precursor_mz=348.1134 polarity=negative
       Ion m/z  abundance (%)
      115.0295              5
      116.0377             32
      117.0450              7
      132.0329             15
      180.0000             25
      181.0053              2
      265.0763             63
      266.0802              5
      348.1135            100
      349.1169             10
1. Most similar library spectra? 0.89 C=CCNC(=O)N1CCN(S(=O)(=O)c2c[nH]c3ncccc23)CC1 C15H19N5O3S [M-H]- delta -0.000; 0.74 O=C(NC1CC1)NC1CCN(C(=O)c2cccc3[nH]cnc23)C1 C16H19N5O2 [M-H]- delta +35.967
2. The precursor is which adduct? [M-H]-
3. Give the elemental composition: C15H19N5O3S
4. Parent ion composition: C15H18N5O3S-
5. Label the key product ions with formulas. 265.0763 C11H13N4O2S-; 116.0377 C7H4N2-; 115.0295 C7H3N2-
6. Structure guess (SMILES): O=C(NC1CC1)N1CCN(S(=O)(=O)c2c[nH]c3ncccc23)CC1
7. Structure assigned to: N-cyclopropyl-4-{1H-pyrrolo[2,3-b]pyridine-3-sulfonyl}piperazine-1-carboxamide
8. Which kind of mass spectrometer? Bruker timsTOF Pro 2
9. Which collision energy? 20/40/60 eV combined
10. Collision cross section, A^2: 180.1
